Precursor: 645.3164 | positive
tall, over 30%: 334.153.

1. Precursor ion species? [2M+Na]+
2. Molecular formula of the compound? C18H21N3O2
3. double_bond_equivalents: 10
4. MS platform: Bruker timsTOF Pro 2
5. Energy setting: 40 eV
6. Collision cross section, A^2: 267.1
